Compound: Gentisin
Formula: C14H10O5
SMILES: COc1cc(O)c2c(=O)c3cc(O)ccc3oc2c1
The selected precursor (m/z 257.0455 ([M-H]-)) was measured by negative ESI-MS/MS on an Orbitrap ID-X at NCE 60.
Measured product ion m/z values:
242.0210;1.00
214.0260;0.74
186.0312;0.26
158.0364;0.25
172.0156;0.20
59.0132;0.09
71.0132;0.08
170.0367;0.07
144.0208;0.05
198.0317;0.04
